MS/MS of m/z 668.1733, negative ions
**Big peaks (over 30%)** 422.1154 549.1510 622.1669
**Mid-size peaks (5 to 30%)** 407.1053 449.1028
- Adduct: [M+HCOO]-
- Exact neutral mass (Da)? 623.1762
- Elemental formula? C29H27F2N7O5S
- Key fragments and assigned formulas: 622.1669 C29H26F2N7O5S-
- Can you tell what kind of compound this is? Benzene and substituted derivatives / N-phenylureas
- Can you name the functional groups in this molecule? methoxy, tertiary amine, urea, benzene ring, thiophene, pyrimidine, aryl fluoride
- What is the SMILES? CONC(=O)Nc1ccc(-c2sc3c(c2CN(C)C)c(=O)n(-c2ccc(OC)nn2)c(=O)n3Cc2c(F)cccc2F)cc1
- Identify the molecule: Relugolix
- Which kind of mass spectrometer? Orbitrap ID-X
- Collision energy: 20% (normalized)
